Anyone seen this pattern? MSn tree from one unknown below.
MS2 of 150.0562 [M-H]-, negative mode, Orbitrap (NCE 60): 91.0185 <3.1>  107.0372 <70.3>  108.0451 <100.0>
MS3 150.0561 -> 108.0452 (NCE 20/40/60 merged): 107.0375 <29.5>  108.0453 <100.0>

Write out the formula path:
C8H8NO2- -(C2H2O)-> C6H6NO-
{"formula": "C8H9NO2", "class": "Anilides", "smiles": "CC(=O)Nc1ccccc1O", "name": "2-Acetamidophenol", "reported_from": "Streptomyces xanthophaeus, Huperzia serrata"}
